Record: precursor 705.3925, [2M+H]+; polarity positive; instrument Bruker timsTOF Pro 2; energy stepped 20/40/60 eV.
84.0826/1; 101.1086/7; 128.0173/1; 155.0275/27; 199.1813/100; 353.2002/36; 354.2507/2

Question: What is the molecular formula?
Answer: C17H28N4O2S
Question: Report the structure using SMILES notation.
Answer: CCC(CC)C(=O)N1CCC(NC(=O)Nc2nc(C)c(C)s2)CC1
Question: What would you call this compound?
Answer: 3-(4,5-dimethyl-1,3-thiazol-2-yl)-1-[1-(2-ethylbutanoyl)piperidin-4-yl]urea
